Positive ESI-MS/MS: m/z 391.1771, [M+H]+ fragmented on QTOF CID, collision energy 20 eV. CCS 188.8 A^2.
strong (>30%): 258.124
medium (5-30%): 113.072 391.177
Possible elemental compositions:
C10H25F2N8O4P (-1.6 ppm), C22H22N4O3 (+1.6 ppm), C13H27N8O2PS (-4.4 ppm), C11H30N6O5S2 (-5.3 ppm), C20H21F3N4O (+7.9 ppm); 109 CHNOPSFCl formulas within 10 ppm
What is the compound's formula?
C22H22N4O3
Interpreted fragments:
258.124 C14H16N3O2+; 113.072 C5H9N2O+
Substructure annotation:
lactam, tertiary amine, nitrile, benzene ring, piperazine
Give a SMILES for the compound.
N#Cc1cccc(OCCCN2CCNC(=O)C2Cc2nc3ccccc3o2)c1
Annotated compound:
3-(3-{2-[(1,3-benzoxazol-2-yl)methyl]-3-oxopiperazin-1-yl}propoxy)benzonitrile
